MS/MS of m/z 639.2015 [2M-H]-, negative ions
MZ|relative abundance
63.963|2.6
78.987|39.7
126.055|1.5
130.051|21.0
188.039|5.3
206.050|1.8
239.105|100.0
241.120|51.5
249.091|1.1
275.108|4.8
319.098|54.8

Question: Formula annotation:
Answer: C12H20N2O6S
Question: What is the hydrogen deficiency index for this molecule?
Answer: 4
Question: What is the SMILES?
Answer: O=C(C1CCCCN1S(C)(=O)=O)N1CCOC(C(=O)O)C1
Question: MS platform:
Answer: Bruker timsTOF Pro 2
Question: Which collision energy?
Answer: 60 eV
Question: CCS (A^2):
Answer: 237.3
